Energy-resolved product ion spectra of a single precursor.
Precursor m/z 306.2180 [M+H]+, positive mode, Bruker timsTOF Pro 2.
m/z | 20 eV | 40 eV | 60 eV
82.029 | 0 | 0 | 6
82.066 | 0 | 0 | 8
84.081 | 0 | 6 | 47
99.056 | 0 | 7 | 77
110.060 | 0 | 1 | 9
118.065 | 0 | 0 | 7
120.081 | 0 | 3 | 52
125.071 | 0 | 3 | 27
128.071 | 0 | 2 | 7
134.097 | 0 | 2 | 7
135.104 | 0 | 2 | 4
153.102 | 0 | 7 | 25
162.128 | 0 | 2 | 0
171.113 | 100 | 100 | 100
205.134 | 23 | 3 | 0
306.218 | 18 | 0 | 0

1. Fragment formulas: 205.134 C12H17N2O+; 171.113 C8H15N2O2+; 153.102 C8H13N2O+; 125.071 C6H9N2O+; 120.081 C8H10N+; 99.056 C4H7N2O+; 84.081 C5H10N+
2. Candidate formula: C17H27N3O2
3. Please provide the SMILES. CCN(CCNC(=O)N1CCC(O)CC1)c1ccccc1C
